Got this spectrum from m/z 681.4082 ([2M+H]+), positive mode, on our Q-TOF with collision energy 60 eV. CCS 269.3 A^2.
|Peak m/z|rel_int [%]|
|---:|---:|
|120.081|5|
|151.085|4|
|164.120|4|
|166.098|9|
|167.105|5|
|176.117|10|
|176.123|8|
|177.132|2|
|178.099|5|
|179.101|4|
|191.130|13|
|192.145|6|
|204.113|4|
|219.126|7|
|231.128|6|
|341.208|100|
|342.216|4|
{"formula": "C18H24N6O", "smiles": "CCc1nnc(C)cc1C(=O)N1CCCC1c1ccc(N(C)C)nn1"}
